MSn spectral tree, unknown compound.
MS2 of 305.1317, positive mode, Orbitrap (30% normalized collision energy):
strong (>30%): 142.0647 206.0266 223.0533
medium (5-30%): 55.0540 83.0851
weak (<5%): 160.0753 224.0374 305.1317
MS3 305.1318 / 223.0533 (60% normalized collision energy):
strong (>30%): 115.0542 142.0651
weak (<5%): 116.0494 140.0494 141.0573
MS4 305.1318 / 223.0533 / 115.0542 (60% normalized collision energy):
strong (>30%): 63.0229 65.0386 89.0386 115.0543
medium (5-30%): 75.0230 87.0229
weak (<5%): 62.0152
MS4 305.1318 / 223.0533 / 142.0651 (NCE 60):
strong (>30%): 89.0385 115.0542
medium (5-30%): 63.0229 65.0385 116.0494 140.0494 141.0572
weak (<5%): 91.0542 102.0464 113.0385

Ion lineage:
C16H21N2O2S+, minus C6H10 gives C10H11N2O2S+, minus H3NO2S gives C10H8N+
- What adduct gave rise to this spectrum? [M+H]+
- Chemical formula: C16H20N2O2S
- Compound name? N-(1-cyclobutylethyl)-2-methylquinoline-8-sulfonamide
- What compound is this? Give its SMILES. Cc1ccc2cccc(S(=O)(=O)NC(C)C3CCC3)c2n1
